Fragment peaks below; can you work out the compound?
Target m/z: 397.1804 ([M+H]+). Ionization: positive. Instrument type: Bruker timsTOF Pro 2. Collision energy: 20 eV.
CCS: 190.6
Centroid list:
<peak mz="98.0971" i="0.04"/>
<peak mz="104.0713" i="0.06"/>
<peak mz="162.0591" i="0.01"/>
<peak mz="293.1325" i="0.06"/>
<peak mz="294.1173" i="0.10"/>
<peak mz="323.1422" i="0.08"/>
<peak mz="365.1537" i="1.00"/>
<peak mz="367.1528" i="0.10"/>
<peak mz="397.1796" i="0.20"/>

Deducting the [M+H]+ adduct from the precursor gives 397.1804 - 1.0073 = 396.1731 Da.
formula_candidates=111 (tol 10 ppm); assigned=C19H28N2O5S; error=+3.1 ppm; rdbe=7
MS2 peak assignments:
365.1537 C18H25N2O4S+, loss of methanol (CH4O)
323.1422 C16H23N2O3S+, loss of C3H6O2
294.1173 C15H20NO3S+, loss of C4H9NO2
293.1325 C15H21N2O2S+, loss of C4H8O3
104.0713 C4H10NO2+, loss of C15H19NO3S
Possible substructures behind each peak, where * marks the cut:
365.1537 *C(=O)CCNC(=O)CCc1ccc(S(=O)(=O)N2CCCCCC2)cc1
323.1422 *CNC(=O)CCc1ccc(S(=O)(=O)N2CCCCCC2)cc1
294.1173 *C(=O)CCc1ccc(S(=O)(=O)N2CCCCCC2)cc1
104.0713 *NCCC(=O)OC
Structure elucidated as COC(=O)CCNC(=O)CCc1ccc(S(=O)(=O)N2CCCCCC2)cc1; its formula is C19H28N2O5S.
